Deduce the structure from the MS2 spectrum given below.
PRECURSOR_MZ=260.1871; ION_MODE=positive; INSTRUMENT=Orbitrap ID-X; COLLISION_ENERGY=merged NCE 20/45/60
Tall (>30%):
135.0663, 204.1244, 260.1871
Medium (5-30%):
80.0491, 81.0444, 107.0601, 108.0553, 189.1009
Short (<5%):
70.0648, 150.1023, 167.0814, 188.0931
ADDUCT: [M+H]+
FORMULA: C14H21N5
SMILES: CC(C)c1nccc(Nc2cnn(C(C)(C)C)c2)n1
